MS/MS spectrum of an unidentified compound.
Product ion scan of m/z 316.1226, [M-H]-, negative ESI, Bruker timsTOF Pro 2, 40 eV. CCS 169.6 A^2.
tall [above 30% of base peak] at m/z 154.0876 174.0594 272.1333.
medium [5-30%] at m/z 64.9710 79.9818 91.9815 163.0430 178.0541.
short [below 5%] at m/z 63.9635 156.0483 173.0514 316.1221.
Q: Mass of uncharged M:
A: 317.1297
Q: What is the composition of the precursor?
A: C14H22NO5S-
Q: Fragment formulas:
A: 272.1333 C13H22NO3S-, 178.0541 C6H12NO3S-, 174.0594 C7H12NO2S-, 163.0430 C6H11O3S-, 154.0876 C8H12NO2-, 91.9815 CH2NO2S-, 79.9818 H2NO2S-, 64.9710 HO2S-
Q: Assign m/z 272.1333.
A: C13H22NO3S-
Q: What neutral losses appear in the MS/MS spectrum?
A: CO2 (carbon dioxide) to 272.1333
Q: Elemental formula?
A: C14H23NO5S
Q: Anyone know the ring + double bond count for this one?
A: 4
Q: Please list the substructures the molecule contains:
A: carboxylic acid, sulfonamide, pyrrolidine
Q: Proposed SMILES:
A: O=C(O)C12CCCC1CN(S(=O)(=O)CC1CCOCC1)C2
